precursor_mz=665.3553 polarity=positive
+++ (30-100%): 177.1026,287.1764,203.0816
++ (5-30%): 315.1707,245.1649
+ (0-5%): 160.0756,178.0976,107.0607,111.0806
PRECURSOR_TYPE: [2M+H]+. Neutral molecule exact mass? 332.1736. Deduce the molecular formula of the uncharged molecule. C18H24N2O4. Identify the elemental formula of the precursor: C36H49N4O8+. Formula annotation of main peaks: 315.1707 C18H23N2O3+, 287.1764 C17H23N2O2+, 245.1649 C15H21N2O+, 203.0816 C11H11N2O2+, 177.1026 C10H13N2O+. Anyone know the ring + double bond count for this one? 8. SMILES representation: CCC(CC)(CC(=O)Nc1cccc(N2CCCC2=O)c1)C(=O)O. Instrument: Bruker timsTOF Pro 2. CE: 60 eV. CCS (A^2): 248.7.
